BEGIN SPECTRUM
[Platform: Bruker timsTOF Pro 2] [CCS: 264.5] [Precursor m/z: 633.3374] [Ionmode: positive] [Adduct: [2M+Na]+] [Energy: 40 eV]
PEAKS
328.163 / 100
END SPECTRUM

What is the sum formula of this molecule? C16H23N3O3
Determine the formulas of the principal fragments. 328.163 C16H23N3NaO3+
Assigned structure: C1(NC(=O)NCC(Cc2ccc(OCC)cc2)C(N)=O)CC1
What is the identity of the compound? 3-[(cyclopropylcarbamoyl)amino]-2-[(4-ethoxyphenyl)methyl]propanamide
